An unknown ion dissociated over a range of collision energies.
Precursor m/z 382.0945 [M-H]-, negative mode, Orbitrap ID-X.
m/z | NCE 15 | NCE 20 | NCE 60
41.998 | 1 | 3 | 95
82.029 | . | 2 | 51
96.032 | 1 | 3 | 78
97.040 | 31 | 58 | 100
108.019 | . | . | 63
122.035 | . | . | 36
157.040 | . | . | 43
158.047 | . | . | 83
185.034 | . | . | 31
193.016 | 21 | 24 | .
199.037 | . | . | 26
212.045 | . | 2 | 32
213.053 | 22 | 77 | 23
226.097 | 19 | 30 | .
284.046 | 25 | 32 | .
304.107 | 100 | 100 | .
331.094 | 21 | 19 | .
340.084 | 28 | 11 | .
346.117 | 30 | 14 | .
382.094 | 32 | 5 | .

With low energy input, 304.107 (C18H14N3O2-) is the prominent product ion; with high energy input, 97.040 (C4H5N2O-) is.
Question: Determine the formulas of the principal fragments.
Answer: 346.117 C20H16N3O3-, 340.084 C18H15ClN3O2-, 331.094 C19H13N3O3-, 304.107 C18H14N3O2-, 193.016 C9H6ClN2O-, 185.034 C10H5N2O2-, 122.035 C5H4N3O-, 97.040 C4H5N2O-
Question: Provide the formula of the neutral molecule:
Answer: C20H18ClN3O3
Question: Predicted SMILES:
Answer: o1nc(NC(=O)C(Cc2ccccc2)NC(=O)c2ccccc2Cl)cc1C
